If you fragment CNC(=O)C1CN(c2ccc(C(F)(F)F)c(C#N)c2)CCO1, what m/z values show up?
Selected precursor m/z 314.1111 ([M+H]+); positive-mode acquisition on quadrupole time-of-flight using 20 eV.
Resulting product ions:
+++ [30-100%] at m/z 237.0839 [C12H11F2N2O+] / 255.0753 [C12H10F3N2O+] / 314.1117 [C14H15F3N3O2+].
++ [5-30%] at m/z 226.0982 / 254.0928 [C14H12N3O2+] / 274.0991 [C14H13FN3O2+] / 294.1059 [C14H14F2N3O2+].
+ [0-5%] at m/z 195.0562.
